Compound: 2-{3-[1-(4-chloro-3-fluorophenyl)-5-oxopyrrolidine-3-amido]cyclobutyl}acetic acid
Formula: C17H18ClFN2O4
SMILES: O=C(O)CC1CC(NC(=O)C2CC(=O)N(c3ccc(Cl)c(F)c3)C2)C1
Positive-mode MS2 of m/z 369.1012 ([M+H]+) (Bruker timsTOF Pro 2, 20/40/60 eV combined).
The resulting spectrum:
high, > 30 %	112.0766 [C6H10NO+], 158.0175 [C7H6ClFN+], 351.0917 [C17H17ClFN2O3+]
mid, 5–30 %	123.0481 [C7H6FN+], 194.0820, 212.0279 [C10H8ClFNO+], 212.0923 [C10H14NO4+], 369.1029 [C17H19ClFN2O4+]
